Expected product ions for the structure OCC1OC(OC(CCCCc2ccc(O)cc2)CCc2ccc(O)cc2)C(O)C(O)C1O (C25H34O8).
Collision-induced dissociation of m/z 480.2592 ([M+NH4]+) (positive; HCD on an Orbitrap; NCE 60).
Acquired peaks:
{107.049,100 C7H7O+ | 85.028,11 C4H5O2+ | 147.080,6 C10H11O+ | 133.065,6 C9H9O+ | 69.033,3 C4H5O+ | 121.065,2 C8H9O+ | 97.028,2 C5H5O2+}
